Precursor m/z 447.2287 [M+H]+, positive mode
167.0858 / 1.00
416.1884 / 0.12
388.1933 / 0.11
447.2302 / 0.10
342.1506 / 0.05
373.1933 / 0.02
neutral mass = 446.2206
candidate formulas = C20H30N8O2S (+0.4 ppm), C18H32FN6O4P (+1.7 ppm), C27H30N2O4 (+1.9 ppm), C21H38ClF3O2S (-4.2 ppm), C28H31FN2S (+5.0 ppm); 70 CHNOPSFCl formulas within 5 ppm
formula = C27H30N2O4
fragments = 416.1884 C26H26NO4+, 388.1933 C25H26NO3+, 342.1506 C23H20NO2+, 167.0858 C13H11+
smiles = CCOC(=O)C12CCCC=C1N(Cc1ccc(-c3ccccc3)cc1)C(=O)C2CC(=O)NC
name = Fumarate hydratase-IN-1
instrument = Orbitrap ID-X
collision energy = NCE 20%
